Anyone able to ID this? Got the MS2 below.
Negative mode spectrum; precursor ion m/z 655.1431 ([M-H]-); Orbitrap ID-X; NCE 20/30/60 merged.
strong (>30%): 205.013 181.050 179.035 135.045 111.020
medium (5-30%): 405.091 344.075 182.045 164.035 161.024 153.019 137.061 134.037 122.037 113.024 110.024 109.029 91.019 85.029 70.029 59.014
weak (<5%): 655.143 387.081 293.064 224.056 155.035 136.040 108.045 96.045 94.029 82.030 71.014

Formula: C30H28N2O15
Smiles: C=C(Oc1cc(C(=O)OCC2OC(n3ccc(=O)[nH]c3=O)C(OC(C)=O)C2OC(=O)c2c(C)cc(O)cc2OC)ccc1O)C(=O)O
